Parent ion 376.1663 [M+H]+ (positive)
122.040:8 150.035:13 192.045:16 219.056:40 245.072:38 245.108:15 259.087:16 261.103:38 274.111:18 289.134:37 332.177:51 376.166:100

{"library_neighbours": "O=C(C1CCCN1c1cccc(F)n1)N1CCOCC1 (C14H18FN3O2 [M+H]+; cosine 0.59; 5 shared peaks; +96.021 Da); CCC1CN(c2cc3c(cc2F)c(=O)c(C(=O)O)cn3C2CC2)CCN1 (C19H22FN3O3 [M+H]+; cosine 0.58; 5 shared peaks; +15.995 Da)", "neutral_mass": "375.1594", "candidate_formulas": "C19H22FN3O4 (-1.1 ppm), C19H28ClF2NS (-2.3 ppm), C13H31FN3O2PS2 (+2.9 ppm), C13H28Cl2FN5O2 (-3.7 ppm); 43 CHNOPSFCl formulas within 5 ppm", "formula": "C19H22FN3O4", "fragments": "332.177 C18H23FN3O2+, 289.134 C16H18FN2O2+, 274.111 C15H15FN2O2+, 245.072 C13H10FN2O2+, 219.056 C11H8FN2O2+", "name": "Gatifloxacin", "smiles": "COc1c(N2CCNC(C)C2)c(F)cc2c(=O)c(C(=O)O)cn(C3CC3)c12", "instrument": "Orbitrap ID-X, MSn scans merged into one pseudo-MS2", "collision_energy": "stepped or merged NCE 20/30/40/60"}
